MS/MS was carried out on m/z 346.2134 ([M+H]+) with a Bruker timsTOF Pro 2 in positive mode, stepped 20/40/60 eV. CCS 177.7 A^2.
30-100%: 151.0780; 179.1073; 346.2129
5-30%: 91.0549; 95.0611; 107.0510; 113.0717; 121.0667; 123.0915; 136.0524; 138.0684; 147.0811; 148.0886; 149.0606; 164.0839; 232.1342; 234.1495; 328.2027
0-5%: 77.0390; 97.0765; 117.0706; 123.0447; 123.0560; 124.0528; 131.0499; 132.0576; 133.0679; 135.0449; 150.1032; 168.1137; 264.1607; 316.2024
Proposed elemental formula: C19H27N3O3
What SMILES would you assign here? COc1ccc(CC(C)NC2CCOC2c2nccn2C)cc1OC
